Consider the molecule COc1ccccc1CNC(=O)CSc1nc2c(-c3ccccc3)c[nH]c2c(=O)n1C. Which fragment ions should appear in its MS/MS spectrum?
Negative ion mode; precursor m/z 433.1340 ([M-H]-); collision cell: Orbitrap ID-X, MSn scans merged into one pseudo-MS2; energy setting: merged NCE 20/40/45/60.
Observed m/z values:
#1 255.0472 [999]
#2 224.0829 [718]
#3 209.0594 [365]
#4 198.0256 [260]
#5 433.1334 [165]
#6 57.9756 [162]
#7 171.0148 [161]
#8 226.0444 [155]
#9 225.0127 [125]
#10 167.0615 [92]
#11 238.0858 [62]
#12 268.0548 [57]
#13 226.0206 [51]
#14 181.0645 [48]
#15 237.0906 [46]
#16 197.0178 [42]
#17 296.0496 [32]
#18 208.0516 [29]
#19 69.9756 [28]
#20 239.0937 [27]
